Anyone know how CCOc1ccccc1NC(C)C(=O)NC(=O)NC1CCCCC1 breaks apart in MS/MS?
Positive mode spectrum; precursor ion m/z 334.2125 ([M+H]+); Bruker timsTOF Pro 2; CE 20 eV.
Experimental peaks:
235.1084: 100 [C12H15N2O3+] | 209.1285: 5 [C11H17N2O2+] | 197.1291: 10 [C10H17N2O2+] | 164.1077: 88 [C10H14NO+] | 137.0840: 2 [C8H11NO+] | 100.1126: 30 [C6H14N+] | 83.0862: 2 [C6H11+]
CCS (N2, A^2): 187.5
